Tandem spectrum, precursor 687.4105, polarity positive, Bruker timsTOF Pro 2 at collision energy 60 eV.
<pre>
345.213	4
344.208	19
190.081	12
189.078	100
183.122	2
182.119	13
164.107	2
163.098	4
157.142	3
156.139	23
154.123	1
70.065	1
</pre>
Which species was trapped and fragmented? [2M+H]+
Write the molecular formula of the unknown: C18H25N5O2
Identify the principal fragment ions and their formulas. 344.208 C18H26N5O2+, 189.078 C9H9N4O+, 156.139 C9H18NO+
Elucidated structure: Cc1nn(C)c2ncc(NC(=O)N3CCCC3C3CCOCC3)cc12
